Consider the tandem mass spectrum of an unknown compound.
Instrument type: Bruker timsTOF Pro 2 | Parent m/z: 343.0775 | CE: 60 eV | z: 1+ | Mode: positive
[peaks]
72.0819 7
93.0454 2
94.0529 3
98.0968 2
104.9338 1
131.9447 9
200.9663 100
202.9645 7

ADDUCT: [M+H]+
NEUTRAL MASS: 342.0691
PRECURSOR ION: C13H20BrN4O2+
FORMULA: C13H19BrN4O2
GROUPS: amide; pyrrolidine; pyrazole; aryl bromide
NAME: 4-bromo-1,5-dimethyl-N-[(2S)-1-oxo-1-(pyrrolidin-1-yl)propan-2-yl]-1H-pyrazole-3-carboxamide
SMILES: O=C(C(C)NC(=O)c1nn(C)c(C)c1Br)N1CCCC1
